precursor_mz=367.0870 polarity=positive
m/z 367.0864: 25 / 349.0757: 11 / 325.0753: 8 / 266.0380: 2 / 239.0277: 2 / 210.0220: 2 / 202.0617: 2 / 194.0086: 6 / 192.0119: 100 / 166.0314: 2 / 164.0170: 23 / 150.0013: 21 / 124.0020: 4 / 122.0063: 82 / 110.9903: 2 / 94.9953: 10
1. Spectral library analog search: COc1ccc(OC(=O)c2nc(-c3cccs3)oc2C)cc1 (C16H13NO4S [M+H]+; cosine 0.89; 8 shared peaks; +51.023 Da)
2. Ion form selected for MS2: [M+H]+
3. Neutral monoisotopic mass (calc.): 366.0787
4. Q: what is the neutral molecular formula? C18H14N4O3S
5. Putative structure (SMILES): Cc1nnc(-c2ccccc2NC(=O)c2nc(-c3cccs3)oc2C)o1
6. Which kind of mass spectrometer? Bruker timsTOF Pro 2
7. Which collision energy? 20/40/60 eV combined
8. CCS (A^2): 183.4
